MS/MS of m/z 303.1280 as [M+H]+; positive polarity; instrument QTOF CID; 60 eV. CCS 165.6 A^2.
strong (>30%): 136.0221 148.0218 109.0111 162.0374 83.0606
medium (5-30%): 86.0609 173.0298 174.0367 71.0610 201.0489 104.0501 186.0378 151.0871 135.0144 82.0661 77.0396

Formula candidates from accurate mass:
C16H24Cl2O (+1.0 ppm), C15H18N4OS (+2.0 ppm), C14H23ClN2OS (-4.1 ppm), C11H20F2O7 (+10.0 ppm); 40 CHNOPSFCl formulas within 10 ppm
Give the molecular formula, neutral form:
C15H18N4OS
Present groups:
lactam, secondary amine, tertiary amine, benzene ring, thiazole
Q: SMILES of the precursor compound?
O=C1CC2(CNC2)N(Cc2nc3ccccc3s2)CCN1
